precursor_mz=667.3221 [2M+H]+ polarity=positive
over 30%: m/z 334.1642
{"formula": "C18H23NO5", "instrument": "Bruker timsTOF Pro 2", "collision_energy": "20 eV", "ccs": "251.8"}
